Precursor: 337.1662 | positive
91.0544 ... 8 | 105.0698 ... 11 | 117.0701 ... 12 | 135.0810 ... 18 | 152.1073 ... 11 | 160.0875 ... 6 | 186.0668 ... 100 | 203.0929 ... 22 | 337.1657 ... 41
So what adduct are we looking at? [M+H]+. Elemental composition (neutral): C19H20N4O2. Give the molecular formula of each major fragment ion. 203.0929 C10H11N4O+; 186.0668 C10H8N3O+; 152.1073 C9H14NO+; 135.0810 C9H11O+; 117.0701 C9H9+. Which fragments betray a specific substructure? 91.0544 = benzyl/tropylium. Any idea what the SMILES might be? O=C(Nc1cnn(-c2ccccc2)c1)NC(CCO)c1ccccc1. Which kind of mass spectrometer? Bruker timsTOF Pro 2. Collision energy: 20 eV. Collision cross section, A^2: 189.2.
